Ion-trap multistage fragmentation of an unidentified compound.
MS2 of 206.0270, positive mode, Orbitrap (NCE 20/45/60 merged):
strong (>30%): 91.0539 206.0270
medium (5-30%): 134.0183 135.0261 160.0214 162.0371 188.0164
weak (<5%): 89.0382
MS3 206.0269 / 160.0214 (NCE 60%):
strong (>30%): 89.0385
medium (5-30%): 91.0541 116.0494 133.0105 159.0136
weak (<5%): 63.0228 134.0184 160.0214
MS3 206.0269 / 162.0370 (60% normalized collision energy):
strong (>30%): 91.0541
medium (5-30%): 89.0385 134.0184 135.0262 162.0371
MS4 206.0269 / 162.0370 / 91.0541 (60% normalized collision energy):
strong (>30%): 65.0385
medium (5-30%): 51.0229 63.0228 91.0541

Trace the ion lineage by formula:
C10H8NO2S+, minus CH2O2 gives C9H6NS+
C10H8NO2S+, minus CO2 gives C9H8NS+
Ionization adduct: [M+H]+. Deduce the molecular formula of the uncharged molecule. C10H7NO2S. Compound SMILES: O=C(O)c1cccc(-c2cscn2)c1. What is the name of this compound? 3-(1,3-thiazol-4-yl)benzoic acid.
